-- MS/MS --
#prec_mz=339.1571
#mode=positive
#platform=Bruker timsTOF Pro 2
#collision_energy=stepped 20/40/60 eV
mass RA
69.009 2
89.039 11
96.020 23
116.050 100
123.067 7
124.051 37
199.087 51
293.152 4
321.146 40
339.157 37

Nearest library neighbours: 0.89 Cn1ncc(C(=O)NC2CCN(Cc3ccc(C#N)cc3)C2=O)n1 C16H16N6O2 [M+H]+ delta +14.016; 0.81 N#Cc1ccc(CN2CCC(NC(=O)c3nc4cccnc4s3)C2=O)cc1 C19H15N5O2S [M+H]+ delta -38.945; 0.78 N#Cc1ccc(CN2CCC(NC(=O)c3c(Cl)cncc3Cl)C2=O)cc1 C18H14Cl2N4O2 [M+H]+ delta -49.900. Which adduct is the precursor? [M+H]+. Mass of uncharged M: 338.1491. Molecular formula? C17H18N6O2. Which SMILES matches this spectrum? CCn1ncc(C(=O)NC2CCN(Cc3ccc(C#N)cc3)C2=O)n1. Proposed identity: N-{1-[(4-cyanophenyl)methyl]-2-oxopyrrolidin-3-yl}-2-ethyl-2H-1,2,3-triazole-4-carboxamide.
